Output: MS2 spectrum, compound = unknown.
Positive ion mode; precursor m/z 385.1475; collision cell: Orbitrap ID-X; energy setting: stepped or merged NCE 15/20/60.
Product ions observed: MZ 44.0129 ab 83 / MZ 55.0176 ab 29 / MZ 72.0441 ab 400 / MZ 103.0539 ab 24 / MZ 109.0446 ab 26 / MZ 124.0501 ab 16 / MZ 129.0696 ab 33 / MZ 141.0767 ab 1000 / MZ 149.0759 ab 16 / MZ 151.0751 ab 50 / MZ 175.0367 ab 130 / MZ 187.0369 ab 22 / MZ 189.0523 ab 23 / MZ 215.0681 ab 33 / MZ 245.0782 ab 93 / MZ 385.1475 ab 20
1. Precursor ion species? [M+H]+
2. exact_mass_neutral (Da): 384.1409
3. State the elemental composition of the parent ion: C17H20F3N4O3+
4. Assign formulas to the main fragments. 175.0367 C8H6F3O+, 141.0767 C5H9N4O+, 72.0441 C3H6NO+
5. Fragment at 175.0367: C8H6F3O+
6. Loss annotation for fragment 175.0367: C9H14N4O2
7. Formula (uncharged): C17H19F3N4O3
8. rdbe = 9
9. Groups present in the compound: amide, benzene ring, trifluoromethyl
10. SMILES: O=C(CCn1ccnn1)NC1(c2cccc(OC(F)(F)F)c2)CCOCC1
